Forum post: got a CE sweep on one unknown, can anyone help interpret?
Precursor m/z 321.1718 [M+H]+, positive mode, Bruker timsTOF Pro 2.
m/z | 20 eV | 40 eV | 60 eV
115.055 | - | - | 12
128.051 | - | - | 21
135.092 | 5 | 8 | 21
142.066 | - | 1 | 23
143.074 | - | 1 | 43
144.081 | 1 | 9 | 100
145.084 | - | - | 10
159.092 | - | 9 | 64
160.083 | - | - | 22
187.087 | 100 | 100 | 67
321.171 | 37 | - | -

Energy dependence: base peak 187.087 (C11H11N2O+) at low CE -> 144.081 (C10H10N+) at high CE.
1. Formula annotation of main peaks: 187.087 C11H11N2O+; 159.092 C10H11N2+; 144.081 C10H10N+; 143.074 C10H9N+; 142.066 C10H8N+; 135.092 C8H11N2+; 128.051 C9H6N+
2. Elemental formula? C19H20N4O
3. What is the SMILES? c1ccc2nc(C)cc(C(=O)NC3CCCc4c3cnn4C)c2c1
